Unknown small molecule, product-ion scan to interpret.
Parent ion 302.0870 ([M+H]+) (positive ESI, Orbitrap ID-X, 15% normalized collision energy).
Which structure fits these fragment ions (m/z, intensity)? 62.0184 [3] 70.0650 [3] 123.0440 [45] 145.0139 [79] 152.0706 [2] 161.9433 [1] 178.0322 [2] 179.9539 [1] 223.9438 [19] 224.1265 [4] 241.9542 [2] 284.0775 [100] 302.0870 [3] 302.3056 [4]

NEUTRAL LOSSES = H2O (water) to 284.0775
FORMULA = C13H19NO3S2
SMILES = Cc1cc(C(=O)NCC2(O)CSCCSC2)c(C)o1
NAME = N-[(6-Hydroxy-1,4-dithiepan-6-yl)methyl]-2,5-dimethylfuran-3-carboxamide
